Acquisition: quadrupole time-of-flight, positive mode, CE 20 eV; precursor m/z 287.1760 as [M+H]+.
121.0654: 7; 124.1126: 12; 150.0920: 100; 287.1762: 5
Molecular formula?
C17H22N2O2
Structure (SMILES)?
c1(C)c(C(=O)NCc2ccccc2OC)cc(C)n1CC
